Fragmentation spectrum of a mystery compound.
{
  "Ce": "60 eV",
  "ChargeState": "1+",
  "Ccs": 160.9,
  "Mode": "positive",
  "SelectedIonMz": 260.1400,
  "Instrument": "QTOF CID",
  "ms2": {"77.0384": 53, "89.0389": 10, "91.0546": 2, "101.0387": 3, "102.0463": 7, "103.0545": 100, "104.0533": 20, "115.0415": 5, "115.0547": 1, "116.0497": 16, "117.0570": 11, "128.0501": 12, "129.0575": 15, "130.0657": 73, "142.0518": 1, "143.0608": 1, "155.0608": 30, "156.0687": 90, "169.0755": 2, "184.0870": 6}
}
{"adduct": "[M+H]+", "formula": "C14H17N3O2", "smiles": "O=C(COCC)NCc1ccccc1-n1ccnc1"}
